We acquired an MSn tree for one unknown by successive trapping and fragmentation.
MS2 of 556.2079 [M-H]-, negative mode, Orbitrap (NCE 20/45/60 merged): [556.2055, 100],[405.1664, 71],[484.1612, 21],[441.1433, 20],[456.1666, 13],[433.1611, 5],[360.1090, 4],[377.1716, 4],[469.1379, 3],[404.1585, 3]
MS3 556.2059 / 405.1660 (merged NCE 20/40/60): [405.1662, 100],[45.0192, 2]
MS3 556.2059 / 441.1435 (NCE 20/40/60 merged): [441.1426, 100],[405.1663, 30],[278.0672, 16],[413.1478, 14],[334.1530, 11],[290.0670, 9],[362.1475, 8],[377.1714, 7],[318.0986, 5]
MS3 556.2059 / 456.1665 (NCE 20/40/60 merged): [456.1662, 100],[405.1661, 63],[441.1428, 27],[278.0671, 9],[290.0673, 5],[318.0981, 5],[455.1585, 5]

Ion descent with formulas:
C26H31ClN7O5-, minus C5H9NO2 gives C21H22ClN6O3-
Identify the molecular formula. C26H32ClN7O5
Molecular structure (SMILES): CNC(=O)COc1cc2cc(Nc3nc(N4CCC(C(=O)N(C)C)CC4)ncc3Cl)cc(OC)c2n(C)c1=O
